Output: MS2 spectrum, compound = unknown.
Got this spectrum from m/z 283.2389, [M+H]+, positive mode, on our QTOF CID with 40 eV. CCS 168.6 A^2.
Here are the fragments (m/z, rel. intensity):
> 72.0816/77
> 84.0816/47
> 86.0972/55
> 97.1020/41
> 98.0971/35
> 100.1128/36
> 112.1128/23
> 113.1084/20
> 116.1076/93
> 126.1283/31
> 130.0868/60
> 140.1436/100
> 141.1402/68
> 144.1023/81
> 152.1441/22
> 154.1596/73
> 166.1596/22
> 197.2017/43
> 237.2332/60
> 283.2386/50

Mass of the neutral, [M+H]+ basis: 283.2389 - 1.0073 = 282.2316 Da
Exam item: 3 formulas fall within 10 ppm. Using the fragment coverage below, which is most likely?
C16H30N2O2 +3.2 ppm, 100%
C9H27FN8O +8.6 ppm, 26%
C11H28F2N6 -9.7 ppm, 17%
Evidence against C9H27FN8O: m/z 154.1596 is matched only by C10H20N+ from C16H30N2O2.
Given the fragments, C16H30N2O2 is the most plausible formula (+3.2 ppm; RDBE 3).
Annotated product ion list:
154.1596 C10H20N+, loss of C6H11NO2
144.1023 C7H14NO2+, loss of C9H17N
140.1436 C9H18N+, loss of C7H13NO2
116.1076 C6H14NO+, loss of C10H17NO
72.0816 C4H10N+, loss of C12H21NO2
Best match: CCC(C(=O)O)N1CCCN(CC2CCCCC2)CC1 [C16H30N2O2]
